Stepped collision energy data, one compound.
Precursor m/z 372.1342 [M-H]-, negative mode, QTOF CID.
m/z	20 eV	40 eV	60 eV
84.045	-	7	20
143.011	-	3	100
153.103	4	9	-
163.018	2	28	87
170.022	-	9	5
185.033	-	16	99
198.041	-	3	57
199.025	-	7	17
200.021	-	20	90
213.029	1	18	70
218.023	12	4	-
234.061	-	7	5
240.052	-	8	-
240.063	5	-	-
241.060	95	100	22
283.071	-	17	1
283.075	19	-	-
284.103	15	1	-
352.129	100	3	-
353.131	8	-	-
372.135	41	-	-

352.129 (C17H17F3N3O2-) rules the low-energy spectrum, and 143.011 (C7H2F3-) rules the high-energy one.
Assigned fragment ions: 352.129 C17H17F3N3O2-; 218.023 C9H4F4NO-; 199.025 C9H4F3NO-; 198.041 C9H5F3N2-; 185.033 C8H4F3N2-; 163.018 C7H3F4-; 143.011 C7H2F3-; 84.045 C4H6NO-
From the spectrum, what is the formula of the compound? C17H19F4N3O2
Title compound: 1-(4-cyclopropanecarbonylpiperazin-1-yl)-2-{[2-fluoro-5-(trifluoromethyl)phenyl]amino}ethan-1-one
Top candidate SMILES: O=C(CNc1cc(C(F)(F)F)ccc1F)N1CCN(C(=O)C2CC2)CC1
